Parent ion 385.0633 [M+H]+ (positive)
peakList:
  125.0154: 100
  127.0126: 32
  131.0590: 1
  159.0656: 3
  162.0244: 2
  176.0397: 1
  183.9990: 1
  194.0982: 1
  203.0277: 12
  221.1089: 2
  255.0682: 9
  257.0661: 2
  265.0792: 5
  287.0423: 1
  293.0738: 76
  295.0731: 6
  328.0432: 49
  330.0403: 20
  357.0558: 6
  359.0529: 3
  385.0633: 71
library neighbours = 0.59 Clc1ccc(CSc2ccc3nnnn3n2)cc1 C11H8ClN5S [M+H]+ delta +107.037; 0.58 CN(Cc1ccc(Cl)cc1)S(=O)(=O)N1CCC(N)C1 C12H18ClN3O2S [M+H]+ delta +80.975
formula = C17H13ClN6OS
precursor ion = C17H14ClN6OS+
diagnostic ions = 125.0154 = chlorobenzyl
rdbe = 14
smiles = n12nnnc1c1ccccc1nc2SCC(=O)NCc1ccccc1Cl
instrument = Bruker timsTOF Pro 2
collision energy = 20 eV
ccs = 179.1
